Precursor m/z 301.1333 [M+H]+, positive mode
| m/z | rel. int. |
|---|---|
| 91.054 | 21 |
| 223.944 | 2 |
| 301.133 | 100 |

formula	C20H16N2O
smiles	Oc1ccc(-c2nc3ccccc3n2Cc2ccccc2)cc1
instrument	Orbitrap ID-X
collision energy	NCE 20%
